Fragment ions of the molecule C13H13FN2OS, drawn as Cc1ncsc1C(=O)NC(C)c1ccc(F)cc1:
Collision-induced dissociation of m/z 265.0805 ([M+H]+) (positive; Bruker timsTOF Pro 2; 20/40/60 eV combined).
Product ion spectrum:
265.0810, Intensität 83
143.0278, Intensität 100
126.0012, Intensität 13
123.0608, Intensität 7
103.0547, Intensität 10
100.0221, Intensität 80
98.0065, Intensität 2
77.0391, Intensität 5
73.0112, Intensität 18
70.9955, Intensität 3
Collision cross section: 165.9
